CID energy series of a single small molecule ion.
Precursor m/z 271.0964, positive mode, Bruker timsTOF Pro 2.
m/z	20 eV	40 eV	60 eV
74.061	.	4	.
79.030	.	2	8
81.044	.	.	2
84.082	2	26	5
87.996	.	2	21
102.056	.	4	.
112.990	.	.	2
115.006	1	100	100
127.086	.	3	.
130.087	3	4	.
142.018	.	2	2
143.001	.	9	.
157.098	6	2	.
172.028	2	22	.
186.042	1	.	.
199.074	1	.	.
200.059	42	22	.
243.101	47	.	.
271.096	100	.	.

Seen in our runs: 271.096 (C11H16ClN4O2+) tops the low-energy scan, 115.006 (C4H4ClN2+) tops the high-energy scan.
Adduct	[M+H]+
Fragments	243.101 C10H16ClN4O+, 200.059 C8H11ClN3O+, 172.028 C6H7ClN3O+, 115.006 C4H4ClN2+, 84.082 C5H10N+
Formula	C11H15ClN4O2
Smiles	CC1C(=O)NCCCN1C(=O)Cn1cc(Cl)cn1
